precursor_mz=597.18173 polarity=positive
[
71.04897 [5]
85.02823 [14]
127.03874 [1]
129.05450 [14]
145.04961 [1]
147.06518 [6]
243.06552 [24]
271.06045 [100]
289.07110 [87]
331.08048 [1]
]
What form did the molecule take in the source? [M+H]+. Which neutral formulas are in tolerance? C27H32O15 (+0.6 ppm), C38H29O5P (-1.4 ppm), C20H35Cl2N10O3PS (+2.6 ppm), C26H31Cl2FN6O5 (+4.6 ppm); 429 CHNOPSFCl formulas within 5 ppm. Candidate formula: C27H32O15. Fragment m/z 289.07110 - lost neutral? C12H20O9. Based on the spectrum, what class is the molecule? Phenylpropanoids and polyketides > Flavonoids > Flavonoid glycosides. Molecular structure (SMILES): CC1OC(OCC2OC(Oc3cc(O)cc4c3C(=O)C(O)(Cc3ccc(O)cc3)O4)C(O)C(O)C2O)C(O)C(O)C1O. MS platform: Orbitrap ID-X. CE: NCE 20.
